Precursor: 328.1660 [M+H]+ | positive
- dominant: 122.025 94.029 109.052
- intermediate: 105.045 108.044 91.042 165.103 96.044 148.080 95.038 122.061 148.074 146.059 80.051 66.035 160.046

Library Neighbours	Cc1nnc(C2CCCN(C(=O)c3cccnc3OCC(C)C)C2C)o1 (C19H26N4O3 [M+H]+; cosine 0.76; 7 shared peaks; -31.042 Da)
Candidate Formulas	C9H23FN7O3P (+1.0 ppm), C18H21N3O3 (+1.3 ppm), C15H22FN3O4 (-2.2 ppm), C14H27ClFNO4 (-7.8 ppm), C12H26ClN3O5 (+8.0 ppm); 36 CHNOPSFCl formulas within 10 ppm
Formula	C18H21N3O3
Smiles	CC(C)Oc1cc(CN(C(=O)c2cccnc2O)C2CC2)ccn1
Instrument	Bruker timsTOF Pro 2
Collision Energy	60 eV
Ccs	175.7
